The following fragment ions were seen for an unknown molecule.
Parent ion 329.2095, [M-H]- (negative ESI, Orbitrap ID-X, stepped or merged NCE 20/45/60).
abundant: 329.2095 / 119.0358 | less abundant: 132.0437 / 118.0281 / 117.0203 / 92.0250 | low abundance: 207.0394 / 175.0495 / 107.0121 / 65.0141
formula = C17H26N6O
smiles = CC1CC(C)CN(C(C)(C)CNC(=O)c2ncnc3nc[nH]c23)C1
